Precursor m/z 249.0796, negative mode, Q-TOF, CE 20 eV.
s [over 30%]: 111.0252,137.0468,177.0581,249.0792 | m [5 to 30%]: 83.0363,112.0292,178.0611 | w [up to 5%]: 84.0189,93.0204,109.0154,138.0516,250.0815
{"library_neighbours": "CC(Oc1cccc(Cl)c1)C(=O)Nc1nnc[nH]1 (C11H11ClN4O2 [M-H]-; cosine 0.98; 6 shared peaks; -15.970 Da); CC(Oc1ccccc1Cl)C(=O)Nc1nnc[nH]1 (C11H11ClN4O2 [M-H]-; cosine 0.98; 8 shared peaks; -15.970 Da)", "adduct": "[M-H]-", "neutral_mass": "250.0866", "formula": "C11H11FN4O2", "precursor_ion": "C11H10FN4O2-", "fragments": "137.0468 C5H5N4O-; 111.0252 C6H4FO-; 93.0204 C3HN4-; 83.0363 C2H3N4-", "smiles": "CC(Oc1cccc(F)c1)C(=O)Nc1nnc[nH]1", "name": "2-(3-fluorophenoxy)-N-(4H-1,2,4-triazol-3-yl)propanamide"}
